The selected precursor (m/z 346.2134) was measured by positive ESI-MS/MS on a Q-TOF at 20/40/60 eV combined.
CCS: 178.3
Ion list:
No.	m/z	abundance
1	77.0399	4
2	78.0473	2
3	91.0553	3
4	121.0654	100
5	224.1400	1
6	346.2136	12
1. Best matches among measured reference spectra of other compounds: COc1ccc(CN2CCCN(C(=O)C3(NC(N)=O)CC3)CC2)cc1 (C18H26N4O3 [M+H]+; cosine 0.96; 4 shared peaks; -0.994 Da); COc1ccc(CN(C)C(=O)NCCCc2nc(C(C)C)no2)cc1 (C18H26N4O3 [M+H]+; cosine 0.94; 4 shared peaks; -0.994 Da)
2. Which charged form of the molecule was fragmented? [M+H]+
3. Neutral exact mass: 345.2052
4. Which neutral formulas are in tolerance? C19H27N3O3 (+2.6 ppm), C16H31ClF3NO (+4.3 ppm), C17H24FN7 (-4.6 ppm), C14H25F2N7O (-7.9 ppm); 27 CHNOPSFCl formulas within 10 ppm
5. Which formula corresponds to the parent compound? C19H27N3O3
6. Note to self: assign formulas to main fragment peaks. 121.0654 C8H9O+; 91.0553 C7H7+; 77.0399 C6H5+
7. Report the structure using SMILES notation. COc1ccc(COCC(O)CN2CCC(c3cn[nH]c3)CC2)cc1
